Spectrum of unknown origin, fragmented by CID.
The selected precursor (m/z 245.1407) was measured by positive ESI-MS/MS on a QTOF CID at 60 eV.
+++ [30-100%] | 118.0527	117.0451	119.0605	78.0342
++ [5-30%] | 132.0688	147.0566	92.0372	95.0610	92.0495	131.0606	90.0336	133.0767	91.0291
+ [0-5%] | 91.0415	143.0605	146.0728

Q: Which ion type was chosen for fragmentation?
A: [M+H]+
Q: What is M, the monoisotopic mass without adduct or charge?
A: 244.1324
Q: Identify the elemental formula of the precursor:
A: C13H17N4O+
Q: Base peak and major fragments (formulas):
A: 119.0605 C7H7N2+, 118.0527 C7H6N2+, 117.0451 C7H5N2+
Q: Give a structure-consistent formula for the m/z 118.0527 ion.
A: C7H6N2+
Q: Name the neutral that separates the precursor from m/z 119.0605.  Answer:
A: C6H10N2O
Q: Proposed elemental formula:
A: C13H16N4O
Q: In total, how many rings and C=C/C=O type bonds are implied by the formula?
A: 8
Q: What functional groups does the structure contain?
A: amide; secondary amine; pyridine; piperazine; imidazole
Q: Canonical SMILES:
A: CC1CNCCN1C(=O)c1ccc2nccn2c1
